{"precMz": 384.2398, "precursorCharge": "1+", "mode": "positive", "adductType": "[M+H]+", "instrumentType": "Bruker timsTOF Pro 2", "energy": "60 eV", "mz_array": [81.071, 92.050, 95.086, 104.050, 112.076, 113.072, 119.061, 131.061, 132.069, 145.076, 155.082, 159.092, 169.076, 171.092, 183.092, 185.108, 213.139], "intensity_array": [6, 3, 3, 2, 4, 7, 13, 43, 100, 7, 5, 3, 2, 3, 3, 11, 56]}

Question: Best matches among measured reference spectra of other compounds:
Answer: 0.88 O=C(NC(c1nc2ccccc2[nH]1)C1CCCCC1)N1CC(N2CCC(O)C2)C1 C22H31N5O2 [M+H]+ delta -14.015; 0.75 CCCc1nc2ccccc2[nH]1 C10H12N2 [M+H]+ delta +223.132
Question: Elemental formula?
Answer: C21H29N5O2
Question: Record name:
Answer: 3-[(1-acetylazetidin-3-yl)methyl]-1-[(1H-1,3-benzodiazol-2-yl)(cyclohexyl)methyl]urea
Question: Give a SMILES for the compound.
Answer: CC(=O)N1CC(CNC(=O)NC(c2nc3ccccc3[nH]2)C2CCCCC2)C1
